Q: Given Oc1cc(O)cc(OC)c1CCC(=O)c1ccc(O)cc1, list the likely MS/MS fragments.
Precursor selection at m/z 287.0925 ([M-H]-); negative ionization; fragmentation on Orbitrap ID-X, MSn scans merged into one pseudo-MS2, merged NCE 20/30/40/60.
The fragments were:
high (30-100%): [147.045 [C9H7O2-] / 139.040 [C7H7O3-] / 136.016 [C7H4O3-] / 124.017 [C6H4O3-] / 108.022 [C6H4O2-] / 96.022 [C5H4O2-] / 93.034 [C6H5O-] / 92.027 [C6H4O-]]
mid (5-30%): [287.092 [C16H15O5-] / 151.040 [C8H7O3-] / 135.045 [C8H7O2-] / 63.024 [C5H3-] / 41.003 [C2HO-]]
low (0-5%): [193.050 [C10H9O4-] / 121.030 [C7H5O2-] / 119.050 [C8H7O-]]
